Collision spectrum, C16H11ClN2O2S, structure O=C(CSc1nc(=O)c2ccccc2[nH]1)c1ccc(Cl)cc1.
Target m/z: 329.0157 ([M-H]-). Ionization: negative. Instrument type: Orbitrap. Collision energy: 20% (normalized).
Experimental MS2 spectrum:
145.0401 47 C8H5N2O-
161.0350 10
189.0119 2
190.0200 68 C9H6N2OS-
269.0479 2
286.0093 3
301.0194 2 C15H10ClN2OS-
329.0152 100 C16H10ClN2O2S-
